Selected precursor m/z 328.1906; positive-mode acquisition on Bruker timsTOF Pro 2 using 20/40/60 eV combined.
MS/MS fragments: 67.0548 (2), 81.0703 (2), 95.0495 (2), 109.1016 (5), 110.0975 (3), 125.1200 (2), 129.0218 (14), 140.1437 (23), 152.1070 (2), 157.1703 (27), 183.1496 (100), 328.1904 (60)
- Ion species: [M+H]+
- Formula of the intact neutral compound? C15H26ClN5O
- Write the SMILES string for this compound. CN1CCCC(C)(C)C1CNC(=O)NCc1nn(C)cc1Cl
